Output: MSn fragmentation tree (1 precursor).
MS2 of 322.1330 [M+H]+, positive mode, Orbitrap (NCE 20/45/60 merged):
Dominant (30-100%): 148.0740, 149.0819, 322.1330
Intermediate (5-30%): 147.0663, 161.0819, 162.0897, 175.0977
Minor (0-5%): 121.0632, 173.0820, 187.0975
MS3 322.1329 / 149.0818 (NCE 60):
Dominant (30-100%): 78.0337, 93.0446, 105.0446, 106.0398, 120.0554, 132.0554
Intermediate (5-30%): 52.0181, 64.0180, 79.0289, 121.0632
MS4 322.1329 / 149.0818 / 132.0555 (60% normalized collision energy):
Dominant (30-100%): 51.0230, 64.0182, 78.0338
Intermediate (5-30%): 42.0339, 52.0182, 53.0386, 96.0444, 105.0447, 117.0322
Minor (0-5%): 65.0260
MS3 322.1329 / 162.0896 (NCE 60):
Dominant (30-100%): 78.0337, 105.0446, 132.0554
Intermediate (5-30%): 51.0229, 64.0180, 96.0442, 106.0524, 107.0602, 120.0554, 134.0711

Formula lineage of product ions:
C14H20N5O2S+, minus C7H11NO2S gives C7H9N4+, minus H3N gives C7H6N3+
C14H20N5O2S+, minus C6H10NO2S gives C8H10N4+
Formula: C14H19N5O2S
Smiles: Cn1ccc2c(N3CCN(S(=O)(=O)C4CC4)CC3)ncnc21
